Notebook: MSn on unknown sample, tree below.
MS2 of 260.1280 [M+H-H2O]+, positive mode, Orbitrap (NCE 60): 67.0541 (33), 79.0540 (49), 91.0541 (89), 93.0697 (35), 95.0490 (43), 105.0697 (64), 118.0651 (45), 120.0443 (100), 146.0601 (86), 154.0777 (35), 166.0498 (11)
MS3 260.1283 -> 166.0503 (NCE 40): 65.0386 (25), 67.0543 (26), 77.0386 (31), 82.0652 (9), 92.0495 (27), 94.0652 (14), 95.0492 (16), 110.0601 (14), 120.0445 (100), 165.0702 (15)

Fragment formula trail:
C15H18NO3+ -(C7H10)-> C8H8NO3+
Formula	C15H19NO4
Smiles	CC(=CC(=O)CC12C(=O)OC3(C)CCC1CC32)C(N)=O
Name	Pinthunamide
